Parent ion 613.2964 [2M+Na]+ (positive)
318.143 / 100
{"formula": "C14H21N3O4", "precursor_ion": "C28H42N6NaO8+", "fragments": "318.143 C14H21N3NaO4+", "instrument": "Bruker timsTOF Pro 2", "collision_energy": "20 eV", "ccs": "246.4"}
